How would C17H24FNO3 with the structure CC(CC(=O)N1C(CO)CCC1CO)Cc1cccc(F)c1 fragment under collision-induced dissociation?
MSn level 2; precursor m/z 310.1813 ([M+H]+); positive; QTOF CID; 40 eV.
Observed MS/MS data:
<peaks>
(69.0699, 3) <C5H9+>
(79.0544, 6) <C6H7+>
(96.0807, 10) <C6H10N+>
(109.0453, 100) <C7H6F+>
(114.0918, 27) <C6H12NO+>
(123.0613, 4) <C8H8F+>
(132.1026, 75) <C6H14NO2+>
(146.0530, 9) <C10H7F+>
(151.0933, 3) <C10H12F+>
(161.0768, 23) <C11H10F+>
(179.0870, 12) <C11H12FO+>
(292.1711, 3) <C17H23FNO2+>
</peaks>
Collision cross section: 164.9
